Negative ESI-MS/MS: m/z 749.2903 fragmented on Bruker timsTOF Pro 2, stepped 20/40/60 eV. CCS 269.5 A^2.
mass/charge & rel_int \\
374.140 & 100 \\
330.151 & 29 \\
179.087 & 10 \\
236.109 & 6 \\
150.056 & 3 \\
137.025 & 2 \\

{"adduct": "[2M-H]-", "neutral_mass": "375.1482", "formula": "C20H22FNO5", "smiles": "c1(C(=O)O)cc(CN(C)C(=O)C2(c3ccc(F)cc3)CCOCC2)oc1C", "name": "5-({1-[4-(4-fluorophenyl)oxan-4-yl]-N-methylformamido}methyl)-2-methylfuran-3-carboxylic acid"}
